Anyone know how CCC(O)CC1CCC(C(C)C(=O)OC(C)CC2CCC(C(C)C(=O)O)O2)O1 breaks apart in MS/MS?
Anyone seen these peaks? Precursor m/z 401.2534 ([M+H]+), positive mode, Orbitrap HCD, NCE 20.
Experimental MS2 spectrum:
43.018 2, 81.070 4, 107.085 5, 111.080 6, 121.101 5, 125.060 3, 125.096 20, 135.117 2, 143.070 27, 163.112 3, 167.107 32, 181.122 100, 185.117 32, 199.133 83, 203.128 7, 217.144 18
